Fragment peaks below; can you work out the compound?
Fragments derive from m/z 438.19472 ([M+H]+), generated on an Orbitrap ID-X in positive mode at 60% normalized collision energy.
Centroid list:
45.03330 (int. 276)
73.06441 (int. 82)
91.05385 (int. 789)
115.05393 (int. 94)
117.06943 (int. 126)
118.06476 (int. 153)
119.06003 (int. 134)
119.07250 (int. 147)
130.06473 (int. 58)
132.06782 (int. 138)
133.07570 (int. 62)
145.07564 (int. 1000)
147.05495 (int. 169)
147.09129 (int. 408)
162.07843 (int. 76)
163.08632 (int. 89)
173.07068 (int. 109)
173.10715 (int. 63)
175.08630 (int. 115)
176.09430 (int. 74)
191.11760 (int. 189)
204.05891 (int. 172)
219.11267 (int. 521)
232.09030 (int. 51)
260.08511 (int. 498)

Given [M+H]+, one obtains M = 438.19472 - 1.0073 = 437.1874 Da.
formula_candidates=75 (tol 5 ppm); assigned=C23H27N5O2S; error=-2.5 ppm; rdbe=13
Fragment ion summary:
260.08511 C13H14N3OS+, loss of C10H14N2O
219.11267 C12H15N2O2+, loss of C11H13N3S
147.09129 C9H11N2+, loss of C14H17N3O2S
145.07564 C9H9N2+, loss of C14H19N3O2S
91.05385 C7H7+, loss of C16H21N5O2S; benzyl/tropylium
Pretty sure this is 2-[(5-benzyl-4-ethyl-4H-1,2,4-triazol-3-yl)sulfanyl]-N-[2-(4-morpholinyl)phenyl]acetamide, C23H27N5O2S, SMILES CCn1c(Cc2ccccc2)nnc1SCC(=O)Nc1ccccc1N1CCOCC1.
